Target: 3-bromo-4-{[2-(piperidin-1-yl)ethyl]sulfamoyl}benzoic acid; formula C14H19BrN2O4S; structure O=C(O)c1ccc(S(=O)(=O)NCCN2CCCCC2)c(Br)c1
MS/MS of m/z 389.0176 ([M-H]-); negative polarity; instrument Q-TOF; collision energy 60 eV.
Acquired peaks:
78.9188 <1.00> = Br- / 154.9488 <0.07> = C6H4Br- / 218.9117 <0.06> = C6H4BrO2S-
